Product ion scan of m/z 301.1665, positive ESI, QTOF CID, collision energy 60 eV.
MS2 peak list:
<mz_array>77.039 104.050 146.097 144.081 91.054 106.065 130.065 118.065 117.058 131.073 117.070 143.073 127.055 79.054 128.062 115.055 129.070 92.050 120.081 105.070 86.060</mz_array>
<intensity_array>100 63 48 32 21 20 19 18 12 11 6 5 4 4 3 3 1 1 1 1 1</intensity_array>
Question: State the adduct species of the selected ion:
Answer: [M+H]+
Question: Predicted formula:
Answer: C16H20N4O2
Question: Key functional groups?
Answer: aniline nitrogen; urea; benzene ring; pyrrolidine
Question: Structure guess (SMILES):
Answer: Cc1noc(C)c1NC(=O)NC1CCN(c2ccccc2)C1
